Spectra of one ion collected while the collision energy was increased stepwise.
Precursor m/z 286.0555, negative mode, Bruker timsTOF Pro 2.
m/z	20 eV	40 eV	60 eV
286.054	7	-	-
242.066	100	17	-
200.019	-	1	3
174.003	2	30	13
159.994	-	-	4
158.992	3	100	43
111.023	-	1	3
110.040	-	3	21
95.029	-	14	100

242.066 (C11H13FNO2S-) rules the low-energy spectrum, and 95.029 (C6H4F-) rules the high-energy one.
ADDUCT: [M-H]-
FRAGMENTS: 242.066 C11H13FNO2S-; 174.003 C6H5FNO2S-; 158.992 C6H4FO2S-; 95.029 C6H4F-
FORMULA: C12H14FNO4S
SMILES: O=C(O)C1CCCN(S(=O)(=O)c2ccc(F)cc2)C1
